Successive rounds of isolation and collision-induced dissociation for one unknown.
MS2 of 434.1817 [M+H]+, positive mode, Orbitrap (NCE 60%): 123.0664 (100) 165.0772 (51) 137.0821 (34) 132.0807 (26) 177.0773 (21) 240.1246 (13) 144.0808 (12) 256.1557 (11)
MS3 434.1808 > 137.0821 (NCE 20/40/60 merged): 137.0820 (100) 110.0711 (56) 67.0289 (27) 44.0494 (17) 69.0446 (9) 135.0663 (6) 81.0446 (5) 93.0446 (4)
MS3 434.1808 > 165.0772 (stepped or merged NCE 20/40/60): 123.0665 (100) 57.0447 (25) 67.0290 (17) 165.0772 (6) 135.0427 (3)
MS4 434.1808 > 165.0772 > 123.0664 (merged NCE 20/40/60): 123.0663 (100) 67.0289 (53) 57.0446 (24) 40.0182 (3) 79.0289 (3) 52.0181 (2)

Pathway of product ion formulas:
C23H24N5O4+ -(C17H15NO4)-> C6H9N4+
C23H24N5O4+ -(C16H15NO3)-> C7H9N4O+ -(C2H2O)-> C5H7N4+
{"formula": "C23H23N5O4", "smiles": "O=C(COc1ccc2c(c1)OCO2)Nc1cc(N2CCN(c3ccccc3)CC2)ncn1"}
